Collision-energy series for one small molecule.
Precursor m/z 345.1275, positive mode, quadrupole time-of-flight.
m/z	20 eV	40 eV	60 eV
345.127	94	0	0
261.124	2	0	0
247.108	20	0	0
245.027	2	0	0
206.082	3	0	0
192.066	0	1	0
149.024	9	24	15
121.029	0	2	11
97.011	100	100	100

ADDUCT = [M+H]+
FRAGMENTS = 247.108 C13H15N2O3+, 149.024 C8H5O3+, 121.029 C7H5O2+, 97.011 C5H5S+
FORMULA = C18H20N2O3S
SMILES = O=C(c1ccc2c(c1)OCO2)N1CCCN(Cc2cccs2)CC1
NAME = 1-(1,3-dioxaindane-5-carbonyl)-4-[(thiophen-2-yl)methyl]-1,4-diazepane
